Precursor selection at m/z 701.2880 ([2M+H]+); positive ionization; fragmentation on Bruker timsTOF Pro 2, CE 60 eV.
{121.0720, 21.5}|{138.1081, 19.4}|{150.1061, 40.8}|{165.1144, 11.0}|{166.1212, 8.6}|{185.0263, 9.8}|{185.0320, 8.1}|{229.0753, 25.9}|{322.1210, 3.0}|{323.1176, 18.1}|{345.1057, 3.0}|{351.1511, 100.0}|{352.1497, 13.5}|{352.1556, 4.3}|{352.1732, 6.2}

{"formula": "C16H22N4O3S", "fragments": "229.0753 C8H13N4O2S+, 165.1144 C8H13N4+", "groups": "methoxy, sulfonamide, benzene ring", "smiles": "COc1ccc(S(=O)(=O)NCc2nnc(C3CCC3)n2C)c(C)c1"}
